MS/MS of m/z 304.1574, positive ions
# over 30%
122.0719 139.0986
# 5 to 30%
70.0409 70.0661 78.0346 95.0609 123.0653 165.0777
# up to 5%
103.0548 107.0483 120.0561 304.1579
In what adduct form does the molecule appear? [M+H]+. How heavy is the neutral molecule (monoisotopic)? 303.1495. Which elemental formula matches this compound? C15H18FN5O. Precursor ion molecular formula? C15H19FN5O+. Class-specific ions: 70.0661 = pyrrolinium (proline/pyrrolidine immonium). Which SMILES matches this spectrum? O=C(NCCc1ccc(F)cc1)N1CCCC1c1nc[nH]n1. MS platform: Bruker timsTOF Pro 2. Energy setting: 20/40/60 eV combined. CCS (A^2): 164.8.
